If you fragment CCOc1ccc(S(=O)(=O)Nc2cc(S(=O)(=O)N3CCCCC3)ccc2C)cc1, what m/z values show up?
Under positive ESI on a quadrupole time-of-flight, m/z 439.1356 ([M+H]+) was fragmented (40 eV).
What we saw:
picco 84.081: 100 C5H10N+ | picco 121.065: 8 C8H9O+ | picco 132.081: 22 | picco 141.001: 16 C6H5O2S+ | picco 169.032: 32 C8H9O2S+ | picco 185.027: 40 C8H9O3S+ | picco 198.091: 6 | picco 226.123: 6
